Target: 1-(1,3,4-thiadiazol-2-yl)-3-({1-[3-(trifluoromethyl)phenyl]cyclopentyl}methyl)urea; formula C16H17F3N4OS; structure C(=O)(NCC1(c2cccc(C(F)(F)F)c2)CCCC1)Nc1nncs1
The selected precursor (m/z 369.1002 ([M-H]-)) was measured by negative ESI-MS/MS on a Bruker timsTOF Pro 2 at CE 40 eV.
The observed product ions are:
66.011  7;
72.988  3;
99.998  100 <C2H2N3S->;
310.117  11
